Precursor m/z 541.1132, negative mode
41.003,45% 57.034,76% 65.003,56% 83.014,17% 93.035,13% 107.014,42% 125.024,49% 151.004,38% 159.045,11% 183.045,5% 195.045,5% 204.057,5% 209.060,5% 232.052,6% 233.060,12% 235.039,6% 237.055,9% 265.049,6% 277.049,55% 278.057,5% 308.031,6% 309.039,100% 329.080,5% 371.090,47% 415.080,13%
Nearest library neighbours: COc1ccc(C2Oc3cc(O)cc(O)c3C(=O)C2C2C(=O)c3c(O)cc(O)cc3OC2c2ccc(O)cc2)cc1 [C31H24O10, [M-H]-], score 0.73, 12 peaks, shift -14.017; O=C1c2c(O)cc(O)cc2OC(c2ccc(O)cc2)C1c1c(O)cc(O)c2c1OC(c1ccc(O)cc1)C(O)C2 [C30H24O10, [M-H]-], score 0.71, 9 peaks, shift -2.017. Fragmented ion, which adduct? [M-H]-. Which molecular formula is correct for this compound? C30H22O10. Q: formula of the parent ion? C30H21O10-. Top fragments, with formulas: 309.039 C17H9O6-; 65.003 C4HO-; 57.034 C3H5O-. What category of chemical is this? Flavonoids / Biflavonoids and polyflavonoids. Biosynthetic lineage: Shikimates and Phenylpropanoids > Flavonoids > Flavanones. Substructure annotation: ketone, phenol, benzene ring. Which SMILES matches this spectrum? c1(O)cc(O)c2c(c1)OC(c1ccc(O)cc1)C(C1C(=O)c3c(O)cc(O)cc3OC1c1ccc(O)cc1)C2=O. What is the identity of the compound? Chamaejasmine. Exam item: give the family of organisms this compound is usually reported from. Thymelaeaceae. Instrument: Orbitrap ID-X, MSn scans merged into one pseudo-MS2. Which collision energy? merged NCE 20/30/40/60.
